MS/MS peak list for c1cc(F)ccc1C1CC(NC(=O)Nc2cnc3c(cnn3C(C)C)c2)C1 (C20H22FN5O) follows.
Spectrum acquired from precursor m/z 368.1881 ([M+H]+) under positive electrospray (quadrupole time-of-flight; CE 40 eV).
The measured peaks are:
peak_mz	203.0933	161.0464	135.0671
INTENSITY	26	100	5
label	C10H11N4O+	C7H5N4O+	-
CCS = 203.9
